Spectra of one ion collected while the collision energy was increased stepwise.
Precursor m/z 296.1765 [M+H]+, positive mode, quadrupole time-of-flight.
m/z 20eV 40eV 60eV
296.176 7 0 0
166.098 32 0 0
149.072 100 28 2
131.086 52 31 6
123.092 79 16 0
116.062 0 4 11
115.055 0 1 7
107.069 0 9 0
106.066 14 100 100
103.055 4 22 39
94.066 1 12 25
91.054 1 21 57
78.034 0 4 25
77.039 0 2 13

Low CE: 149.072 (C8H9N2O+) most intense. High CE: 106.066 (C7H8N+) most intense.
Question: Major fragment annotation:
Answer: 166.098 C8H12N3O+, 149.072 C8H9N2O+, 131.086 C10H11+, 123.092 C7H11N2+, 116.062 C9H8+, 106.066 C7H8N+, 103.055 C8H7+, 94.066 C6H8N+
Question: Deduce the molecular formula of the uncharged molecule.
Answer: C18H21N3O
Question: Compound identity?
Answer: 3-(1-phenylcyclobutyl)-1-[2-(pyridin-2-yl)ethyl]urea
Question: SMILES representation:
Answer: O=C(NCCc1ccccn1)NC1(c2ccccc2)CCC1
